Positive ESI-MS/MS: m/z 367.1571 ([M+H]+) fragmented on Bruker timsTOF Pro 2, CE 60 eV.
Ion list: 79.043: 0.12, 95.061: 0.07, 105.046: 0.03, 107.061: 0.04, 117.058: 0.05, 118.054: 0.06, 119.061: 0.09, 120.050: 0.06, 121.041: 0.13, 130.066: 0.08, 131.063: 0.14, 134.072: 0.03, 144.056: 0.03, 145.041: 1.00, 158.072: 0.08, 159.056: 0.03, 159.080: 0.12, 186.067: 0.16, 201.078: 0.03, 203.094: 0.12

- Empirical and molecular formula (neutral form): C20H19FN4O2
- Output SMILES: Cc1c(C(=O)NC2CCCOc3c(F)cccc32)cnn1-c1ccncc1
